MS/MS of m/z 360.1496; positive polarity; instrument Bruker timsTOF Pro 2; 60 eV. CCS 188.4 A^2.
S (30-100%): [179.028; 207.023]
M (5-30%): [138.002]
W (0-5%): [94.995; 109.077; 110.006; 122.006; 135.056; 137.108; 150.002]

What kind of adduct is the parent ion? [M+H]+
Possible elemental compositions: C25H17N3 (+0.2 ppm), C17H21N5O2S (+2.0 ppm), C16H26ClN3O2S (-3.1 ppm); 71 CHNOPSFCl formulas within 10 ppm
What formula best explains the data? C17H21N5O2S
Can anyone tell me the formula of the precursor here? C17H22N5O2S+
Total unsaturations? 10
What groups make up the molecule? amide; thiophene; pyrazole; pyrimidine
Q: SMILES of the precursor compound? Cc1cc(C)n(CCCNC(=O)c2sc3ncn(C)c(=O)c3c2C)n1
